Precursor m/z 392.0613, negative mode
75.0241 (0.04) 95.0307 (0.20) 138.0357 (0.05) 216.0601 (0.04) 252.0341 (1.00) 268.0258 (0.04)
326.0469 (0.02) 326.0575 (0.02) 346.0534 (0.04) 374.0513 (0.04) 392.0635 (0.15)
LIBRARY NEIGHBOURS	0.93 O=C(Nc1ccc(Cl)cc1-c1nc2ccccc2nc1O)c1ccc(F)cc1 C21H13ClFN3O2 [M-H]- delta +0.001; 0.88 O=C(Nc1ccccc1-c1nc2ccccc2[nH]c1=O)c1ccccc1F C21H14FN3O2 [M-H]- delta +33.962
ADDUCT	[M-H]-
FORMULA	C21H13ClFN3O2
SMILES	O=C(Nc1cc(Cl)ccc1-c1nc2ccccc2[nH]c1=O)c1ccc(F)cc1
INSTRUMENT	Bruker timsTOF Pro 2
COLLISION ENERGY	40 eV
CCS	191.1
